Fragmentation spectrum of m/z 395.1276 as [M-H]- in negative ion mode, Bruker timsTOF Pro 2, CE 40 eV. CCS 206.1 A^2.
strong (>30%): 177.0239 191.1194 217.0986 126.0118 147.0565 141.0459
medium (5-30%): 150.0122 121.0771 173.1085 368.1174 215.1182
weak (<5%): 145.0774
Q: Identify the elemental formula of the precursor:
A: C21H20ClN4O2-
Q: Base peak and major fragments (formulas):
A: 217.0986 C12H13N2O2-; 191.1194 C11H15N2O-; 177.0239 C9H6ClN2-; 147.0565 C8H7N2O-; 141.0459 C9H5N2-
Q: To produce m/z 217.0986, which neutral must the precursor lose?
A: C9H7ClN2
Q: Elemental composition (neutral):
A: C21H21ClN4O2
Q: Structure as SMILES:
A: CCCC(=O)Nc1cccc(NC(=O)c2cnn(-c3ccccc3Cl)c2)c1C
Q: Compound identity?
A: N-(3-butanamido-2-methylphenyl)-1-(2-chlorophenyl)-1H-pyrazole-4-carboxamide
